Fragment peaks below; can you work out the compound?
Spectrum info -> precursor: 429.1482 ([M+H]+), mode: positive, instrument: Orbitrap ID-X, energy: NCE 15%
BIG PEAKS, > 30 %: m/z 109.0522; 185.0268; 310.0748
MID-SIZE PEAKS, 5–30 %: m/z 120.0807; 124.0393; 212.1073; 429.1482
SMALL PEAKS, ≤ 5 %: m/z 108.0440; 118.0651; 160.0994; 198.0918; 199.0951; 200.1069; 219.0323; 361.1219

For [M+H]+ the neutral molecule weighs 429.1482 - 1.0073 = 428.1409.
Formula: C22H24N2O5S, +0.8 ppm, RDBE 12 (one of 113 candidates at 5 ppm).
Which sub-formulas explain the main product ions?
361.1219 C18H21N2O4S+, loss of C4H4O
310.0748 C14H16NO5S+, loss of C8H9N
212.1073 C14H14NO+, loss of C8H11NO4S
185.0268 C8H9O3S+, loss of C14H16N2O2
120.0807 C8H10N+, loss of C14H15NO5S
118.0651 C8H8N+, loss of C14H17NO5S
109.0522 C6H7NO+, loss of C16H18NO4S
For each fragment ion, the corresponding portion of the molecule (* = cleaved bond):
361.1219 *C(CNS(=O)(=O)c1cc(OC)ccc1OC)N1CCc2ccccc21
310.0748 *C(CNS(=O)(=O)c1cc(OC)ccc1OC)c1ccco1
212.1073 *CC(c1ccco1)N1CCc2ccccc21
120.0807 *N1CCc2ccccc21
Correct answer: COc1ccc(OC)c(S(=O)(=O)NCC(c2ccco2)N2CCc3ccccc32)c1 with formula C22H24N2O5S
